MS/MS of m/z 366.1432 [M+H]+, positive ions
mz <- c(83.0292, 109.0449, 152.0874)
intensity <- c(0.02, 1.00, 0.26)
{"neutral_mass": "365.1351", "candidate_formulas": "C14H20N7O3P (-1.6 ppm), C18H18F3N3O2 (+2.2 ppm), C13H19N9O2S (-6.3 ppm), C10H26ClFN5O4P (-9.8 ppm); 89 CHNOPSFCl formulas within 10 ppm", "formula": "C18H18F3N3O2", "precursor_ion": "C18H19F3N3O2+", "fragments": "152.0874 C9H11FN+; 109.0449 C7H6F+", "diagnostic_ions": "109.0449 = fluorobenzyl", "smiles": "C(=O)(CN(C)Cc1ccccc1F)NCC(=O)Nc1ccc(F)c(F)c1", "instrument": "Bruker timsTOF Pro 2", "collision_energy": "40 eV", "ccs": "189.9"}
